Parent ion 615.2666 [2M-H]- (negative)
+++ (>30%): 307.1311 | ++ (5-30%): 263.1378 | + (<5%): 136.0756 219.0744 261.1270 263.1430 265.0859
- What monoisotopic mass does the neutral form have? 308.1372
- Neutral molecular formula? C15H20N2O5
- Main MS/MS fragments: 307.1311 C15H19N2O5-
- Functional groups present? carboxylic acid, amide, alcohol, pyridine, piperidine
- Structure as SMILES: CC(C)Oc1ccc(C(=O)N2CCCC(O)(C(=O)O)C2)cn1
- Instrument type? Bruker timsTOF Pro 2
- CE: stepped 20/40/60 eV
- CCS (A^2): 248.3
